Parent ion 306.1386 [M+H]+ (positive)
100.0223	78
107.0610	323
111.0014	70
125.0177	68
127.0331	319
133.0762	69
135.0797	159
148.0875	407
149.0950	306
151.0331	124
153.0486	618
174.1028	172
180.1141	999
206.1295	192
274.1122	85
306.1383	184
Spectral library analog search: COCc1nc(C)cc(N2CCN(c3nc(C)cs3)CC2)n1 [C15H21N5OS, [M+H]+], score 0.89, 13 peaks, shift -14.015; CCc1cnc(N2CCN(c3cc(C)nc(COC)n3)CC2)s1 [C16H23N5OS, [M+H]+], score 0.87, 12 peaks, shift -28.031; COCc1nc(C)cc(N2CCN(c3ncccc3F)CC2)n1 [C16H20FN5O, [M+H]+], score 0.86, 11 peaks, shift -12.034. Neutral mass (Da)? 305.1310. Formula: C14H19N5OS. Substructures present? methoxy; piperazine; thiazole; pyrimidine. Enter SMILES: COCc1nc(C)cc(N2CCN(c3nccs3)CC2)n1. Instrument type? Bruker timsTOF Pro 2. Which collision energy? 40 eV. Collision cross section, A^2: 174.2.
